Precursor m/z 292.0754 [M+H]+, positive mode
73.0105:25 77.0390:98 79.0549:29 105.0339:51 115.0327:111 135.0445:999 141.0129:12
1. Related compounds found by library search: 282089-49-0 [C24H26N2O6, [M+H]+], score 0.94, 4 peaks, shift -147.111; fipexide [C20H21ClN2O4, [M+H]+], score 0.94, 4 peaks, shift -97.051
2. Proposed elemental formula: C13H13N3O3S
3. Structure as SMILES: Cc1cnc(NC(=O)NCc2ccc3c(c2)OCO3)s1
4. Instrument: Bruker timsTOF Pro 2
5. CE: 20/40/60 eV combined
6. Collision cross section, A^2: 163.5
